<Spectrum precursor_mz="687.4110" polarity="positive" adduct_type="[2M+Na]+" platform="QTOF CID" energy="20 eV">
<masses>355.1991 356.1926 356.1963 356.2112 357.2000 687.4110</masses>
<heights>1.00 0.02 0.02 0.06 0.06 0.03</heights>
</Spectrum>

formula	C19H28N2O3
fragments	355.1991 C19H28N2NaO3+
